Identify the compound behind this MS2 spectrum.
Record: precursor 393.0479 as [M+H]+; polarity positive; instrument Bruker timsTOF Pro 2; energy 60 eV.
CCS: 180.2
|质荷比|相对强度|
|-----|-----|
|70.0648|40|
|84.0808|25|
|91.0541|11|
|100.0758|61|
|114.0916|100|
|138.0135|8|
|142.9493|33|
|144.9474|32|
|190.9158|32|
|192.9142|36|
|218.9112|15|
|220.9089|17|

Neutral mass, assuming [M+H]+: 393.0479 - 1.0073 = 392.0406 Da.
The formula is C14H21BrN2O4S (+0.2 ppm, RDBE 5).
Main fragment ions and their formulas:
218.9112 C6H4BrO2S+, loss of C8H18N2O2
190.9158 C5H4BrOS+, loss of C9H18N2O3
142.9493 C5H4Br+, loss of C9H18N2O4S
114.0916 C6H12NO+, loss of C8H10BrNO3S
100.0758 C5H10NO+, loss of C9H12BrNO3S; methylene-morpholinium
84.0808 C5H10N+, loss of C9H12BrNO4S
70.0648 C4H8N+, loss of C10H14BrNO4S
Product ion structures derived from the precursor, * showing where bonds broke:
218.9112 *c1ccc(Br)cc1S(*)(=O)=O
114.0916 *CCN1CCOCC1
100.0758 *CN1CCOCC1
Formula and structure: C14H21BrN2O4S; O1CCN(CCNS(=O)(=O)c2cc(Br)ccc2OCC)CC1
